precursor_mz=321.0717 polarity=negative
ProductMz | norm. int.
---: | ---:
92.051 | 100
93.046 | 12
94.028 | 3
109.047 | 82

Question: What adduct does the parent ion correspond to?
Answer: [M-H]-
Question: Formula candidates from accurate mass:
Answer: C15H15FN2O3S (+0.7 ppm), C8H15FN8OS2 (-1.4 ppm), C20H15ClO2 (+9.1 ppm); 83 CHNOPSFCl formulas within 10 ppm
Question: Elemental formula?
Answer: C15H15FN2O3S
Question: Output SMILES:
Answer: O=C(CS(=O)(=O)c1ccccn1)NCCc1ccc(F)cc1
Question: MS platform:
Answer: Bruker timsTOF Pro 2
Question: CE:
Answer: 40 eV
Question: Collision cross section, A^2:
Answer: 173.6
